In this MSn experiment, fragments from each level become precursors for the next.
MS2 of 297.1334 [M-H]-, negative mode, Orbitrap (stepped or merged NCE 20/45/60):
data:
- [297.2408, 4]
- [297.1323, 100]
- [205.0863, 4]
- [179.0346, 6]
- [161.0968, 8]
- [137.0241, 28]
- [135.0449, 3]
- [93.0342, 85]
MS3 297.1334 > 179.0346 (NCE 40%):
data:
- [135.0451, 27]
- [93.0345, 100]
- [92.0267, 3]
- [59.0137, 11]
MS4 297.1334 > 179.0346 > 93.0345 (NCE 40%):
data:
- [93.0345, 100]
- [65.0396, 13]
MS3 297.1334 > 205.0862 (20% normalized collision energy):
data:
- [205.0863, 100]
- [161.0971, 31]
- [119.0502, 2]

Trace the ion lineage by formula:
C15H21O6- -(C6H14O2)-> C9H7O4- -(C3H2O3)-> C6H5O-
C15H21O6- -(C3H8O3)-> C12H13O3-
- Deduce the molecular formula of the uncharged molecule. C15H22O6
- Name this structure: 3-hydroxy-4-(2,6,7-trihydroxy-6-methylheptan-2-yl)benzoic acid
- Molecular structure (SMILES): CC(O)(CO)CCCC(C)(O)c1ccc(C(=O)O)cc1O
